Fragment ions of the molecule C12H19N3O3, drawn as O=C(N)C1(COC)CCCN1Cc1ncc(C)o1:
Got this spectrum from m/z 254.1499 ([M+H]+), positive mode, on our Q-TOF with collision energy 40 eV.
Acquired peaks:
114.092 999 C6H12NO+
96.045 226 C5H6NO+
98.060 142 C5H8NO+
82.066 132 C5H8N+
113.084 73 C6H11NO+
126.092 73 C7H12NO+
177.103 46 C10H13N2O+
85.065 24 C5H9O+
